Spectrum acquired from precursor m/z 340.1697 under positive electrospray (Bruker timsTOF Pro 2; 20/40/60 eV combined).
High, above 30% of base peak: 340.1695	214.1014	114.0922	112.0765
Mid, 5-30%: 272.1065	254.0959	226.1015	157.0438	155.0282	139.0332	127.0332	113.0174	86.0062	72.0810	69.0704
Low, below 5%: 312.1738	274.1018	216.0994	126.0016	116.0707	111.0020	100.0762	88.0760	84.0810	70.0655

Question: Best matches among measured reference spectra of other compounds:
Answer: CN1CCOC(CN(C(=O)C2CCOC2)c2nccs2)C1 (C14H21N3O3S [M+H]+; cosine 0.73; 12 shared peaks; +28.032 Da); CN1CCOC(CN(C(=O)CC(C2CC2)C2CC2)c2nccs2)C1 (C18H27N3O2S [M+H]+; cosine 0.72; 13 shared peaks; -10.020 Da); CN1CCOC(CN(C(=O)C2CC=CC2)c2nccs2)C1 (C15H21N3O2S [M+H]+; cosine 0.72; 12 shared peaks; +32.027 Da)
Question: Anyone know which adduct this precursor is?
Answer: [M+H]+
Question: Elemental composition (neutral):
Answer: C16H25N3O3S
Question: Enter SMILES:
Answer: CN1CCOC(CN(C(=O)COC2CCCC2)c2nccs2)C1
